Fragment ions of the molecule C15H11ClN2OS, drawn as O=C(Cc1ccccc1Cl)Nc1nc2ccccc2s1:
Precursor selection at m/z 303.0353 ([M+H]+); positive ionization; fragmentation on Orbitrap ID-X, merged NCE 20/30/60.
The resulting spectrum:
major (>30%) at m/z 125.015 [C7H6Cl+]	151.032 [C7H7N2S+].
moderate (5-30%) at m/z 124.021	303.036 [C15H12ClN2OS+].
minor (<5%) at m/z 109.010.
